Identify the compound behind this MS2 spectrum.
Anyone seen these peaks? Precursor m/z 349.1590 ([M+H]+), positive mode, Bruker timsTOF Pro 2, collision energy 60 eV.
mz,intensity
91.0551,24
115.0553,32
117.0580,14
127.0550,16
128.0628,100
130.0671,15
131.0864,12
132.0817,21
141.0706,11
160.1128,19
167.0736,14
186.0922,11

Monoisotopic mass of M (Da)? 348.1508
Best-matching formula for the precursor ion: C18H25N2O3S+
m/z 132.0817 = C9H10N+
Formula: C18H24N2O3S
functional_groups: sulfone, urea, benzene ring
Tentative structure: O=C(NCC1CCS(=O)(=O)CC1)N1CCC=C(c2ccccc2)C1
